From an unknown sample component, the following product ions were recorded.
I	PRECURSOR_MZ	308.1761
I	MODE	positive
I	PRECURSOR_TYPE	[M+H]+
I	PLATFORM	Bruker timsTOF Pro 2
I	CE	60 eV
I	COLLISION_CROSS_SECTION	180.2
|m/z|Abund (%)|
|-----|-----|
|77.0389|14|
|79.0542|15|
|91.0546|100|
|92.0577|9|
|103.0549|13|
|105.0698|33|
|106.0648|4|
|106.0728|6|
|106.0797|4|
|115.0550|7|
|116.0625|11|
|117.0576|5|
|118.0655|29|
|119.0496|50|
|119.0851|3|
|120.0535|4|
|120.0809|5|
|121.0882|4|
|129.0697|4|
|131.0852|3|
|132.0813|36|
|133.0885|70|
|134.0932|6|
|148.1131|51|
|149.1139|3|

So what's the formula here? C19H21N3O. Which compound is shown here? 2,5-dimethyl-N-{1-[5-(4-methylphenyl)-1,3,4-oxadiazol-2-yl]ethyl}aniline. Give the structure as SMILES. Cc1ccc(-c2nnc(C(C)Nc3cc(C)ccc3C)o2)cc1.
